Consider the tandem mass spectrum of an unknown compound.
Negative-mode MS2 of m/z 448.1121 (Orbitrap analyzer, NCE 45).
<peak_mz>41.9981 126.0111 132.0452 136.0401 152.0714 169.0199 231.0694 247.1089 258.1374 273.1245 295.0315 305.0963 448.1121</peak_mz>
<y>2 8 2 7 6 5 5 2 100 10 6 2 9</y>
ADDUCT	[M-H]-
FORMULA	C21H24ClN3O4S
SMILES	C1(CC)CC(C(=O)Nc2ccc(C)c(S(=O)(=O)Nc3ccc(Cl)cc3)c2)CC(=O)N1
